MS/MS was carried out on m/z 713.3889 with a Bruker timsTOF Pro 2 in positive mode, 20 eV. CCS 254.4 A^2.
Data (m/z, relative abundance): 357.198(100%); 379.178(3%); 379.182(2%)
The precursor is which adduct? [2M+H]+. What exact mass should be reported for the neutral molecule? 356.1900. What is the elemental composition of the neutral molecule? C21H25FN2O2. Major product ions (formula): 357.198 C21H26FN2O2+.
